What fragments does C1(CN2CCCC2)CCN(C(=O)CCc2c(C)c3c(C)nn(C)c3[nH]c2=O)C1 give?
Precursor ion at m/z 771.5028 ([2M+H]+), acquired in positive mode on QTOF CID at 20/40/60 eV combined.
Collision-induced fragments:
155.1553	15	C9H19N2+
190.0983	4	C10H12N3O+
232.1091	30	C12H14N3O2+
368.2462	4	C21H30N5O+
386.2567	100	C21H32N5O2+
